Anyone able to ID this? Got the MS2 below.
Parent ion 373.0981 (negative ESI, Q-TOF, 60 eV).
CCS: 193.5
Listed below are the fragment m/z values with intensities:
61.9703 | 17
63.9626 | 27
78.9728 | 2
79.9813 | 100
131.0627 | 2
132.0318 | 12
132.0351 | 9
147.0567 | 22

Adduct [M-H]- -> M = 373.0981 + 1.0073 = 374.1054 Da
135 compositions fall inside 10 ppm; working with C17H18N4O4S (+1.3 ppm; RDBE 11).
Fragment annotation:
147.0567 C8H7N2O-, loss of C9H10N2O3S
79.9813 H2NO2S-, loss of C17H15N3O2
63.9626 O2S-, loss of C17H17N4O2
61.9703 NOS-, loss of C17H17N3O3
Annotation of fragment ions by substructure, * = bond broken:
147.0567 *n1c(=O)n(C)c2ccccc21
79.9813 *S(N)(=O)=O
Spectrum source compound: Cn1c(=O)n(CC(=O)Nc2ccc(CS(N)(=O)=O)cc2)c2ccccc21, C17H18N4O4S.
